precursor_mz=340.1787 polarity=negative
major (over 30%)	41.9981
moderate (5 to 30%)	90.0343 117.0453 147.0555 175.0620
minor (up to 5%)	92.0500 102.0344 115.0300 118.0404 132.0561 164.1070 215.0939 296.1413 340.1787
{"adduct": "[M-H]-", "candidate_formulas": "C15H24FN5O3 (-1.0 ppm), C18H23N5O2 (+2.3 ppm), C16H28N3O3P (-2.5 ppm), C14H31NO6S (-3.6 ppm), C10H27N7O4S (+4.3 ppm); 16 CHNOPSFCl formulas within 5 ppm", "formula": "C18H23N5O2", "fragments": "175.0620 C8H7N4O-, 117.0453 C7H5N2-, 41.9981 CNO-", "groups": "amide; lactam; benzene ring", "smiles": "Cn1nnc2cc(C(=O)NC3CC(=O)N(C4CCCCC4)C3)ccc21", "instrument": "Orbitrap ID-X", "collision_energy": "45% (normalized)"}
